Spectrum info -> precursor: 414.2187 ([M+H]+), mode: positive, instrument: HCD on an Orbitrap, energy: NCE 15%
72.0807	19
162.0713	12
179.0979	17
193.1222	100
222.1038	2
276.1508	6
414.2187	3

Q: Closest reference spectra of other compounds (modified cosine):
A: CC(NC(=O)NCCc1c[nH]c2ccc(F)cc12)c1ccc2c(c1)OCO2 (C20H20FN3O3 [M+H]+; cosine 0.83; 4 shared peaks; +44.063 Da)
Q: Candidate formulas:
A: C23H28FN3O3 (-0.1 ppm), C25H32ClNO2 (-1.8 ppm), C18H31N5O4S (+4.2 ppm); 41 CHNOPSFCl formulas within 5 ppm
Q: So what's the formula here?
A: C23H28FN3O3
Q: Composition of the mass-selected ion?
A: C23H29FN3O3+
Q: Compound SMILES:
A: COc1ccc(C(NC(=O)NCCc2c[nH]c3ccc(F)cc23)C(C)C)cc1OC
